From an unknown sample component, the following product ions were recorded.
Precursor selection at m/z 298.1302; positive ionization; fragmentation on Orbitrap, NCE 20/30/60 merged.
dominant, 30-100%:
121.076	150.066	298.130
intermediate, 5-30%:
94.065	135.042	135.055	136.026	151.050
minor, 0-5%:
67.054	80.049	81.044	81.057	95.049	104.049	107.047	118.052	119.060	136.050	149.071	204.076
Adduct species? [M+H]+
Composition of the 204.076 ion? C10H10N3O2+
From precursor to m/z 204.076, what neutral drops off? C5H6N2
Formula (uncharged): C15H15N5O2
DBE: 11
Best-matching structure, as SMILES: COc1ccc(-c2noc(C3CCc4[nH]ncc4C3)n2)cn1
